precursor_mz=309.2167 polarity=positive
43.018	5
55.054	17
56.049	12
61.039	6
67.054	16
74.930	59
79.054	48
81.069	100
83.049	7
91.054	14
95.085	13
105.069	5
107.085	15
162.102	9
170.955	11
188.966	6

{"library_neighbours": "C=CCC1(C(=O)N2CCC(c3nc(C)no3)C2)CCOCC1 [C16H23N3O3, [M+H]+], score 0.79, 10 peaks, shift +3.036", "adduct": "[M+H]+", "candidate_formulas": "C15H30F2N2S (-1.1 ppm), C11H29N6O2P (+1.5 ppm), C17H28N2O3 (-1.8 ppm), C10H25FN8O2 (+3.2 ppm), C10H28N8OS (-4.1 ppm); 7 CHNOPSFCl formulas within 5 ppm", "formula": "C17H28N2O3", "precursor_ion": "C17H29N2O3+", "fragments": "81.069 C6H9+, 79.054 C6H7+, 55.054 C4H7+", "groups": "urea", "name": "1,3-bis({7-oxaspiro[3.5]nonan-2-yl})urea", "smiles": "O=C(NC1CC2(CCOCC2)C1)NC1CC2(CCOCC2)C1", "instrument": "Orbitrap ID-X", "collision_energy": "NCE 60"}
